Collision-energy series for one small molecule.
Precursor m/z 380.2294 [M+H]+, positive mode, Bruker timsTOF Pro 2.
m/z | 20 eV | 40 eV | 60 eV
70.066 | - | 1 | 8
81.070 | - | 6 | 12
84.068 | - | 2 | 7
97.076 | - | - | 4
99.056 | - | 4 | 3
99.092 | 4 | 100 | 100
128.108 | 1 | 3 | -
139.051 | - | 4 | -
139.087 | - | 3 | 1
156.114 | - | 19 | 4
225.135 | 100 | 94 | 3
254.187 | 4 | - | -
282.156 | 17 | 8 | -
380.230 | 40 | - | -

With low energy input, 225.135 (C10H17N4O2+) is the prominent product ion; with high energy input, 99.092 (C5H11N2+) is.
Question: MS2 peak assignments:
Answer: 282.156 C12H20N5O3+, 225.135 C10H17N4O2+, 156.114 C7H14N3O+, 99.092 C5H11N2+, 81.070 C6H9+
Question: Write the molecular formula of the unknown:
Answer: C18H29N5O4
Question: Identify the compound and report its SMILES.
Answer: Cc1cc(NC(=O)CN2CCN(C(=O)CNC(=O)CCC(C)C)CC2)no1
